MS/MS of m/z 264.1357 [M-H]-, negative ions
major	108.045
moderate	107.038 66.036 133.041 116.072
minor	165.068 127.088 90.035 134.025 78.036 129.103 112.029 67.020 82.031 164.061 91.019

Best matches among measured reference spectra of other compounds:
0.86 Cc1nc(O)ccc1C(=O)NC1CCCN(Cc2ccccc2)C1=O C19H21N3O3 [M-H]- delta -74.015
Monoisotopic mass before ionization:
265.1426
Possible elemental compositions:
C13H19N3O3 (+1.3 ppm), C7H20N7O2P (+5.2 ppm), C12H24ClNO3 (-5.6 ppm), C13H22ClF2N (+7.9 ppm); 10 CHNOPSFCl formulas within 10 ppm
Give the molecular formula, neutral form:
C13H19N3O3
Which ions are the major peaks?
165.068 C8H9N2O2-; 133.041 C7H5N2O-; 127.088 C6H11N2O-; 108.045 C6H6NO-; 107.038 C6H5NO-; 66.036 C4H4N-
RDBE:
6
Any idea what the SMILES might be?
CCCN(CC(=O)NC)C(=O)c1ccc(C)[nH]c1=O
Which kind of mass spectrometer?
Bruker timsTOF Pro 2
Which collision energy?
60 eV
Collision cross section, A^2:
163.2
